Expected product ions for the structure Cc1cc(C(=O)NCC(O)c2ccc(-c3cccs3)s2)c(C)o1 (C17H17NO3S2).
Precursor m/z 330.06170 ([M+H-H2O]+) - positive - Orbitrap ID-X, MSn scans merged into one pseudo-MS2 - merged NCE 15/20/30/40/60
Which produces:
strong (>30%): 43.01785 [C2H3O+] 123.04381 [C7H7O2+]
medium (5-30%): 53.03852 [C4H5+] 81.03333 [C5H5O+] 234.00409 [C11H8NOS2+] 330.06172 [C17H16NO2S2+]
weak (<5%): 95.04901 [C6H7O+] 121.01063 192.97762 [C9H5OS2+]
